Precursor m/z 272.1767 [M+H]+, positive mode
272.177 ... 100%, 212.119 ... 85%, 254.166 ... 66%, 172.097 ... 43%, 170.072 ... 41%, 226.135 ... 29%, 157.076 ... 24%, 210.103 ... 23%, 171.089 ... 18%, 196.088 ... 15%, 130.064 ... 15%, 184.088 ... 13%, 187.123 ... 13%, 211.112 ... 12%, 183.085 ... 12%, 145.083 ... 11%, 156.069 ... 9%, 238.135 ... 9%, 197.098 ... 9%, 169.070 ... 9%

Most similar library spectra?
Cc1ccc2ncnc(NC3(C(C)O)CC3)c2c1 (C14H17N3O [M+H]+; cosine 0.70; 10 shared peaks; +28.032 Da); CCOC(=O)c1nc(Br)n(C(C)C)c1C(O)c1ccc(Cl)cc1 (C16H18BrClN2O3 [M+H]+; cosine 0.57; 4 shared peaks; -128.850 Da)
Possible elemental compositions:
C8H23ClFN7 (+2.5 ppm), C15H26ClNO (-3.2 ppm), C16H21N3O (+3.5 ppm), C13H25N3OS (-8.9 ppm), C9H18FN9 (+9.2 ppm); 9 CHNOPSFCl formulas within 10 ppm
MolecularFormula:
C16H21N3O
Ion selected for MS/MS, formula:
C16H22N3O+
Detected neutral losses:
H2O (water) to 254.166
Which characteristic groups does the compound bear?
alcohol; benzene ring; pyrimidine
Proper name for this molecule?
1-(1-{[6-(propan-2-yl)quinazolin-4-yl]amino}cyclopropyl)ethan-1-ol
What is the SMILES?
CC(C)c1ccc2ncnc(NC3(C(C)O)CC3)c2c1
Which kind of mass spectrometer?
Bruker timsTOF Pro 2
CE:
20/40/60 eV combined
CCS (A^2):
170.4
